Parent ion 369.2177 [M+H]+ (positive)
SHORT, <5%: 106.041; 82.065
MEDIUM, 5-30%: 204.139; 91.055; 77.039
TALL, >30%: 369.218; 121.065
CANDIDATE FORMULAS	C14H30ClFN6O2 (+0.4 ppm), C13H30FN6O3P (+0.9 ppm), C22H28N2O3 (+1.2 ppm), C17H28F4N2O2 (+4.7 ppm); 47 CHNOPSFCl formulas within 10 ppm
FORMULA	C22H28N2O3
FRAGMENTS	204.139 C13H18NO+; 121.065 C8H9O+; 91.055 C7H7+
DIAGNOSTIC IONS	91.055 = benzyl/tropylium, 77.039 = phenyl
RDBE	10
SMILES	COc1cccc(CN2CCC(NC(=O)CCOc3ccccc3)CC2)c1
INSTRUMENT	Bruker timsTOF Pro 2
COLLISION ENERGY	stepped 20/40/60 eV
CCS	189.8
